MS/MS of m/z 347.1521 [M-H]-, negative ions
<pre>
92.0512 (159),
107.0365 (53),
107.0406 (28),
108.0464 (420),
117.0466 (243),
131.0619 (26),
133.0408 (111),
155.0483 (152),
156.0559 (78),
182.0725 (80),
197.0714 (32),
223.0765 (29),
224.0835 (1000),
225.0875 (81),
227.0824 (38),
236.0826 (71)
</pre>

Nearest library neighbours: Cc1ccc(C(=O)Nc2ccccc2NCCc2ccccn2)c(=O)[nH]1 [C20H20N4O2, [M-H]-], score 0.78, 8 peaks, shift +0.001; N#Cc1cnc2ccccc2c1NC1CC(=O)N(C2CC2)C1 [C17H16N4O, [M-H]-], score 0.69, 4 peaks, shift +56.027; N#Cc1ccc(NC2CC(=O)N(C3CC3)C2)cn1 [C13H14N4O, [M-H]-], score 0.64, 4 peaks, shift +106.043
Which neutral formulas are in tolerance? C20H20N4O2 (+2.2 ppm), C14H22F2N4O4 (-4.4 ppm), C13H25N4O5P (+9.0 ppm), C18H19F3N4 (+9.2 ppm); 63 CHNOPSFCl formulas within 10 ppm
Elemental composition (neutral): C20H20N4O2
Canonical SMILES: c1(NC(=O)c2c[nH]c(C)cc2=O)ccccc1NCCc1ccccn1
What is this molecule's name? 6-methyl-4-oxo-N-(2-{[2-(pyridin-2-yl)ethyl]amino}phenyl)-1,4-dihydropyridine-3-carboxamide
Instrument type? Bruker timsTOF Pro 2
Collision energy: 60 eV
Collision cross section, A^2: 182.2
